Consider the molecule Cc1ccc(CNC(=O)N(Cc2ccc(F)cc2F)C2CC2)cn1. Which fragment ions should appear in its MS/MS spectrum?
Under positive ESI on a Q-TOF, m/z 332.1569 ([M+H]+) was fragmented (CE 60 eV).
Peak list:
> (92.0497, 6) C6H6N+
> (93.0577, 2) C6H7N+
> (94.0653, 3) C6H8N+
> (106.0654, 14) C7H8N+
> (107.0735, 100) C7H9N+
> (121.0761, 3) C7H9N2+
> (127.0358, 8) C7H5F2+
> (149.0718, 75) C8H9N2O+
